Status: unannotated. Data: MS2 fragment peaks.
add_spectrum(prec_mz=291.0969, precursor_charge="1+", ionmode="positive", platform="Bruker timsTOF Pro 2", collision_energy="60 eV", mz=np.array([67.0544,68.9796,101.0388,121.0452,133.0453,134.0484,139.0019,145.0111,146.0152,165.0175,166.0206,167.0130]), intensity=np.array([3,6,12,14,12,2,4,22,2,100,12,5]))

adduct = [M+H-H2O]+
formula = C15H17FN2O2S
smiles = O=C(NCc1cc2cc(F)ccc2s1)NCC1(CO)CC1
name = 1-[(5-fluoro-1-benzothiophen-2-yl)methyl]-3-{[1-(hydroxymethyl)cyclopropyl]methyl}urea
